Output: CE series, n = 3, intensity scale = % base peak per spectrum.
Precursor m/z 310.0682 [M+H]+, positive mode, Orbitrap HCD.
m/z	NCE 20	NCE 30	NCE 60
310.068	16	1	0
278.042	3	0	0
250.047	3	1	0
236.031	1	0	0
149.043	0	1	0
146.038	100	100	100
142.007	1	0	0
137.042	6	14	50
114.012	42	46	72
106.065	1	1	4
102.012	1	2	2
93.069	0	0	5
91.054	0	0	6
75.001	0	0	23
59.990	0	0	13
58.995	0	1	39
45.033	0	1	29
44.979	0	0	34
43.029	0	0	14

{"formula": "C13H15N3O2S2", "smiles": "c1cc(SCC(=O)Nc2nnc(COC)s2)ccc1C"}
